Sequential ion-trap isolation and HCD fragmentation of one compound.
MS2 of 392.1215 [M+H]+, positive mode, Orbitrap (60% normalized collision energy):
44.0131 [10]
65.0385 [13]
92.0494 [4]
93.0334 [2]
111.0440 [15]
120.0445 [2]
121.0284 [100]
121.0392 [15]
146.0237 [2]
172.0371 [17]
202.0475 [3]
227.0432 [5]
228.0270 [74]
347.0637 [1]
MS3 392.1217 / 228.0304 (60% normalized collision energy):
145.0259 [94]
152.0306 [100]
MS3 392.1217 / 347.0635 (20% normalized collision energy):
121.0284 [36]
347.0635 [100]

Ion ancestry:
C19H17F3N3O3+, minus C2H7N gives C17H10F3N2O3+
Anyone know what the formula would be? C19H16F3N3O3. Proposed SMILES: CCNC(=O)c1ccc(NC(=O)c2cc3c(C(F)(F)F)cc(C)nc3o2)cc1.
